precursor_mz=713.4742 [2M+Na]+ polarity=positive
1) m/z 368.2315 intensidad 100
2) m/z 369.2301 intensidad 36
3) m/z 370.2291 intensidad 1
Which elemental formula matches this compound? C20H31N3O2. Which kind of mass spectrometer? Bruker timsTOF Pro 2. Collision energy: 20 eV. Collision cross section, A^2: 272.1.
